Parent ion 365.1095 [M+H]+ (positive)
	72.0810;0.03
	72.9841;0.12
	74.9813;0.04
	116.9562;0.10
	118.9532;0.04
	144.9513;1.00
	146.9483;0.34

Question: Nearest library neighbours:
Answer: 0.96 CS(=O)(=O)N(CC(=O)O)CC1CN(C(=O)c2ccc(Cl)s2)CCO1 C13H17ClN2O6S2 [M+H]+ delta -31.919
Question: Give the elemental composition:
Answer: C18H21ClN2O2S
Question: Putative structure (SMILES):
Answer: c1cc(Cl)sc1C(=O)NCC(c1ccccc1OC)N1CCCC1
Question: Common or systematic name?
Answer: 5-chloro-N-[2-(2-methoxyphenyl)-2-(pyrrolidin-1-yl)ethyl]thiophene-2-carboxamide
Question: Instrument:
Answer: Bruker timsTOF Pro 2
Question: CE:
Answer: 60 eV
Question: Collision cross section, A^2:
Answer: 183.6
